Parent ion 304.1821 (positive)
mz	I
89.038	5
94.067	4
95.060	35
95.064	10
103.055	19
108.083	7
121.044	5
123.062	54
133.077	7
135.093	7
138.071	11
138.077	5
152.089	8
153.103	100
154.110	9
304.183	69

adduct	[M+H]+
formula	C17H22FN3O
groups	secondary amine; benzene ring; pyrazole; aryl fluoride
smiles	CC(NCC1CCOC1c1cnn(C)c1)c1cccc(F)c1
instrument	Bruker timsTOF Pro 2
collision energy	stepped 20/40/60 eV
ccs	167.3
